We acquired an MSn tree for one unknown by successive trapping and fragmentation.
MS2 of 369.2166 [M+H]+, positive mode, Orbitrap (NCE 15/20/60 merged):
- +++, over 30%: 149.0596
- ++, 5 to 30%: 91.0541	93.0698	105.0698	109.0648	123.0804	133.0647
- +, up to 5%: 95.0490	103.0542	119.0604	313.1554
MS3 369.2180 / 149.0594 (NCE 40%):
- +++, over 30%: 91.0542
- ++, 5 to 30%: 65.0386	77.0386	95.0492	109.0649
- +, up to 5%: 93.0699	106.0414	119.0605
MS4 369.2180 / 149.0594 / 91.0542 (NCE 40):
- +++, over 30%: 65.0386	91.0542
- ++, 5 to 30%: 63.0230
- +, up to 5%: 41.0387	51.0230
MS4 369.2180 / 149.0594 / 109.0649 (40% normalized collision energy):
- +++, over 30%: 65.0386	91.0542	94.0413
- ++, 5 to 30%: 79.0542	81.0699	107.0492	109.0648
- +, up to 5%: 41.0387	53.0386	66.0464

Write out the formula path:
C22H29N2O3+, minus C13H20N2O gives C9H9O2+, minus C2H2O2 gives C7H7+
C22H29N2O3+, minus C13H20N2O gives C9H9O2+, minus C2O gives C7H9O+
{"formula": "C22H28N2O3", "smiles": "COc1cccc(C(=O)NN(C(=O)c2cc(C)cc(C)c2)C(C)(C)C)c1C", "name": "Methoxyfenozide"}
